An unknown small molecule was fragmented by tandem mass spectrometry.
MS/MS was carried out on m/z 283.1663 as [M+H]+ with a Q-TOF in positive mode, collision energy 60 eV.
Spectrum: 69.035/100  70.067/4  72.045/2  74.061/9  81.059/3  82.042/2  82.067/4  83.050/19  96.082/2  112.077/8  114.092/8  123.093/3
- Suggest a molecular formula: C14H22N2O4
- Elucidated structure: CC1CC(=O)NC(C(=O)N2CCOC3(CCOC3)C2)C1
